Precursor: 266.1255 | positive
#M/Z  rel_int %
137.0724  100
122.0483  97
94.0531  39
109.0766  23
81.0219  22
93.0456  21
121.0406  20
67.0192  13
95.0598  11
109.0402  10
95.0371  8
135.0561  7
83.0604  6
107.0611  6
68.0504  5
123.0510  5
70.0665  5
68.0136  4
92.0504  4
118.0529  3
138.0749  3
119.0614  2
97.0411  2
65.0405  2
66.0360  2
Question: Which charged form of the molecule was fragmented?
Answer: [M+H]+
Question: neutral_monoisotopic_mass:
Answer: 265.1175
Question: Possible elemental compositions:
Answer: C8H16FN5O4 (-1.5 ppm), C11H15N5O3 (+2.8 ppm), C9H12FN9 (-6.6 ppm), C10H19NO7 (+7.8 ppm), C8H19N5O3S (-9.9 ppm); 12 CHNOPSFCl formulas within 10 ppm
Question: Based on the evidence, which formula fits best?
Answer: C11H15N5O3
Question: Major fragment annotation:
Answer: 137.0724 C7H9N2O+; 135.0561 C7H7N2O+; 121.0406 C6H5N2O+; 109.0766 C6H9N2+; 109.0402 C5H5N2O+; 94.0531 C5H6N2+; 93.0456 C5H5N2+; 83.0604 C4H7N2+
Question: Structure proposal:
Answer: CCc1c(C(=O)N(C)Cc2noc(O)n2)cnn1C
Question: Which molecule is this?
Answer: 5-ethyl-N-[(5-hydroxy-1,2,4-oxadiazol-3-yl)methyl]-N,1-dimethyl-1H-pyrazole-4-carboxamide
Question: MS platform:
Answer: Bruker timsTOF Pro 2
Question: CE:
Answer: 60 eV
Question: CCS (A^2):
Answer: 164.8
